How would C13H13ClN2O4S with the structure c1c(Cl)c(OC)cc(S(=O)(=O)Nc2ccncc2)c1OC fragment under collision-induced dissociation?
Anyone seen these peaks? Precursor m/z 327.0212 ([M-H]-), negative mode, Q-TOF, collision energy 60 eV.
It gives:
High (>30%) | 93.0459	141.0464
Mid (5-30%) | 92.0377	125.9876	128.9748	154.9899	169.0395	197.0357	205.0174	233.0127
Low (<5%) | 92.9976	156.9682	169.0440	170.9832
